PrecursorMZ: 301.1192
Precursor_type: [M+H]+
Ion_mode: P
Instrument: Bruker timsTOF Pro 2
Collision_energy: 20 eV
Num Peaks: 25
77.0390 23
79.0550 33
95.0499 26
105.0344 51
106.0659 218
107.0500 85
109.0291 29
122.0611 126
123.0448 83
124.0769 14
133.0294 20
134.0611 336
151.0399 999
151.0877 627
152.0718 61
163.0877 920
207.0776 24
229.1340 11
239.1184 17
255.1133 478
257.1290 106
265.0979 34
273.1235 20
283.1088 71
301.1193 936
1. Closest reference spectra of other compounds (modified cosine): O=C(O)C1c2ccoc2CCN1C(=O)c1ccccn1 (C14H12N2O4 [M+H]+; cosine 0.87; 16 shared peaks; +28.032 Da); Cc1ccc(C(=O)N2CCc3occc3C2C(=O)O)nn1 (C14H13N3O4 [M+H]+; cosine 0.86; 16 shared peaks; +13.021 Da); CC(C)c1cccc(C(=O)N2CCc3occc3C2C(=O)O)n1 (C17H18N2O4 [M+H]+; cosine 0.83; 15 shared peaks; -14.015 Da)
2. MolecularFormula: C16H16N2O4
3. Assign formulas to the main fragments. 163.0877 C9H11N2O+; 151.0877 C8H11N2O+; 151.0399 C8H7O3+
4. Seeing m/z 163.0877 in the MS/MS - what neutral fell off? C7H6O3
5. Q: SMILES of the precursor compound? Cc1cnc(C(=O)N2CCc3occc3C2C(=O)O)cc1C
